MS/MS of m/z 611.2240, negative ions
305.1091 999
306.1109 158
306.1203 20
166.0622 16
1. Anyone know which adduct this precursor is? [2M-H]-
2. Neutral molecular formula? C14H18N4O2S
3. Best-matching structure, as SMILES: Cc1cnc(C(C)CNC(=O)Nc2c[nH]c(=O)c(C)c2)s1
4. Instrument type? Bruker timsTOF Pro 2
5. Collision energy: 20 eV
6. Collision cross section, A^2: 241.7
